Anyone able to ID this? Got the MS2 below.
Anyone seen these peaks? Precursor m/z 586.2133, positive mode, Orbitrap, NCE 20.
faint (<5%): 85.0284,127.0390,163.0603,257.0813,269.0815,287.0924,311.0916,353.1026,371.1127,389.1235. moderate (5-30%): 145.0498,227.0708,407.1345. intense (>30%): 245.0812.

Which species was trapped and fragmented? [M+NH4]+. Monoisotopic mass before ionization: 568.1792. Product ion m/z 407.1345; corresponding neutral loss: C6H13NO5. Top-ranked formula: C26H32O14. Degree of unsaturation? 11. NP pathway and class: Shikimates and Phenylpropanoids > Stilbenoids. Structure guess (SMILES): OCC1OC(Oc2cc(O)cc(C=Cc3ccc(OC4OC(CO)C(O)C(O)C4O)cc3O)c2)C(O)C(O)C1O. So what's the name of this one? Mulberroside A.
